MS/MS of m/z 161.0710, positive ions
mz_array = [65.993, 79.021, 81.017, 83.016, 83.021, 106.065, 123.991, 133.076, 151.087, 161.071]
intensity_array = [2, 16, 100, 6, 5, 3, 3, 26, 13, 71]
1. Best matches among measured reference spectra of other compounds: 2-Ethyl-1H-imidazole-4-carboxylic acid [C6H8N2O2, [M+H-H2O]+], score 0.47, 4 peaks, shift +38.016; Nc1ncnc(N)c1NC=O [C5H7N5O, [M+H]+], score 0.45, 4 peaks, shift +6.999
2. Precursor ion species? [M+H-H2O]+
3. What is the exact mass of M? 178.0742
4. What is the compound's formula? C9H10N2O2
5. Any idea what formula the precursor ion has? C9H9N2O+
6. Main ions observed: 133.076 C8H9N2+
7. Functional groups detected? carboxylic acid, pyridine
8. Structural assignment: C1CCc2c1cnc(N)c2C(=O)O
9. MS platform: Orbitrap ID-X
10. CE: NCE 20%
